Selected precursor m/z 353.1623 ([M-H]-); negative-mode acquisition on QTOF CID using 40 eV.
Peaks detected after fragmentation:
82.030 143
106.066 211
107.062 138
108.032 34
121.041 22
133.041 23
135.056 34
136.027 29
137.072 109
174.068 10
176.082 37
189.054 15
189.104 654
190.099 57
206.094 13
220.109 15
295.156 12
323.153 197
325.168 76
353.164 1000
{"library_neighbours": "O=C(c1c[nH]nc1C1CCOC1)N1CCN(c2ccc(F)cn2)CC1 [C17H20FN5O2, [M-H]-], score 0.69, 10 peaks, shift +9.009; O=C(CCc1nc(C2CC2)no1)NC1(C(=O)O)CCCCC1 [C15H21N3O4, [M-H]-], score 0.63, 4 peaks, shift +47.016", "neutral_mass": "354.1692", "candidate_formulas": "C19H22N4O3 (+1.1 ppm), C17H24F2N4S (+1.7 ppm), C17H27N2O4P (-3.6 ppm), C19H22F4N2 (-6.6 ppm), C16H23F5N2O (-9.8 ppm); 54 CHNOPSFCl formulas within 10 ppm", "formula": "C19H22N4O3", "fragments": "323.153 C18H19N4O2-; 189.104 C11H13N2O-; 106.066 C7H8N-", "smiles": "Cc1ccc(N2CCN(C(=O)c3c[nH]nc3C3CCOC3)CC2=O)cc1"}
